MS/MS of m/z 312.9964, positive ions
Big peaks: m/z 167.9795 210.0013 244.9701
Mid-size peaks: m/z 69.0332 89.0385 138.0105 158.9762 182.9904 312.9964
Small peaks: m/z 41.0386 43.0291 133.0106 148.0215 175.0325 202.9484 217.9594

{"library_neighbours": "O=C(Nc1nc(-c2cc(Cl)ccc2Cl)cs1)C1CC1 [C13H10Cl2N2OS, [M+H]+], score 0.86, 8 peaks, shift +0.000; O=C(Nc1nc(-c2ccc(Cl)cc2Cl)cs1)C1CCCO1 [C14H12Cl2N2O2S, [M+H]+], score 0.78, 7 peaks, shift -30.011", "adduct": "[M+H]+", "neutral_mass": "311.9891", "candidate_formulas": "C13H10Cl2N2OS (+0.1 ppm), C10H13ClO5S2 (-0.5 ppm), C8H7ClF2N4O3S (-1.4 ppm), C11H8F4O2S2 (-3.4 ppm); 42 CHNOPSFCl formulas within 5 ppm", "formula": "C13H10Cl2N2OS", "name": "N-[4-(3,4-dichlorophenyl)-1,3-thiazol-2-yl]cyclopropanecarboxamide", "smiles": "c1c(-c2csc(NC(=O)C3CC3)n2)ccc(Cl)c1Cl", "instrument": "Orbitrap ID-X, MSn scans merged into one pseudo-MS2", "collision_energy": "stepped or merged NCE 20/30/40/60"}
